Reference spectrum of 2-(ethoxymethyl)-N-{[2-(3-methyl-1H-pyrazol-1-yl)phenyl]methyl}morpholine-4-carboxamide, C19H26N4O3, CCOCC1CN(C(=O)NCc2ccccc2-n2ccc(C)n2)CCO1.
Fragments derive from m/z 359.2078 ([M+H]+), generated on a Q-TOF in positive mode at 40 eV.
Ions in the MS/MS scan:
100.076	33	C5H10NO+
130.066	41
144.081	72
146.118	76	C7H16NO2+
154.066	55	C11H8N+
156.069	46	C10H8N2+
171.092	999	C11H11N2+
214.098	23	C12H12N3O+
Ion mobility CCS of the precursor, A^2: 187.4
